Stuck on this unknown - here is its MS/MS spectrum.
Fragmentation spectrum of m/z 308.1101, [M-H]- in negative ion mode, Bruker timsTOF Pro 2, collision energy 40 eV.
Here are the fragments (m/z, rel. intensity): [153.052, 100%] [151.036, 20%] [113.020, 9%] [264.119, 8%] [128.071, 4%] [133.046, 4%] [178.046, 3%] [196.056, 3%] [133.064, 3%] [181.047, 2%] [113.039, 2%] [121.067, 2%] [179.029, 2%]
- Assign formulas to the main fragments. 264.119 C15H16F2NO-; 178.046 C10H6F2N-; 153.052 C9H7F2-; 151.036 C9H5F2-; 133.046 C9H6F-; 128.071 C6H10NO2-; 113.020 C6H3F2-
- Suggest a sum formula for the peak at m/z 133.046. C9H6F-
- What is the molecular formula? C16H17F2NO3
- Structure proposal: O=C(O)C1CCCN(C(=O)C2CC2c2ccc(F)c(F)c2)C1
